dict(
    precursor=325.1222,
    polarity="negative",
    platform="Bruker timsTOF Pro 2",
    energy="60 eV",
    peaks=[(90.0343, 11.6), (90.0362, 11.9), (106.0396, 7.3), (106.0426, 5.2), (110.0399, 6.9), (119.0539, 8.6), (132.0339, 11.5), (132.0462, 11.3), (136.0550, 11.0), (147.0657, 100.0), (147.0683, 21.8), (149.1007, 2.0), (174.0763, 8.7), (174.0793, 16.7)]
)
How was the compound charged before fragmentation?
[M-H]-
What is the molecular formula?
C16H15FN6O
Note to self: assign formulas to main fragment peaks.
147.0657 C7H7N4-, 136.0550 C8H7FN-, 90.0343 C6H4N-
Which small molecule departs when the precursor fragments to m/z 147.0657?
C9H7FN2O
Enter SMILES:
Cn1ncc2c(NC3CCN(c4ccccc4F)C3=O)ncnc21
